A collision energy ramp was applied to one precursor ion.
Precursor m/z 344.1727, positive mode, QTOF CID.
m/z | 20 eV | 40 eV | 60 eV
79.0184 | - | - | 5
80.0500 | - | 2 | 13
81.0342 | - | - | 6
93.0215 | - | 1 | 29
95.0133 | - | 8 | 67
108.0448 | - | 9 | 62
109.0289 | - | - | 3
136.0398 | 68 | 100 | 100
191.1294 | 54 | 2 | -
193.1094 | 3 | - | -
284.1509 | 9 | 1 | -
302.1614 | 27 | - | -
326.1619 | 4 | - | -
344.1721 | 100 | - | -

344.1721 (C17H22N5O3+) rules the low-energy spectrum, and 136.0398 (C7H6NO2+) rules the high-energy one.
adduct: [M+H]+
fragments: 302.1614 C15H20N5O2+, 191.1294 C10H15N4+, 136.0398 C7H6NO2+, 108.0448 C6H6NO+, 80.0500 C5H6N+
formula: C17H21N5O3
name: N-{3-[1-(6-methoxypyridine-3-carbonyl)piperidin-3-yl]-1H-pyrazol-4-yl}acetamide
smiles: [nH]1cc(NC(C)=O)c(C2CCCN(C(=O)c3ccc(OC)nc3)C2)n1
